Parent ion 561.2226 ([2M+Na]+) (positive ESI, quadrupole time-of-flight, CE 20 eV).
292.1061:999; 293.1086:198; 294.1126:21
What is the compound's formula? C15H15N3O2. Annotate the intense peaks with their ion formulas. 292.1061 C15H15N3NaO2+. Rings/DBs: 10.
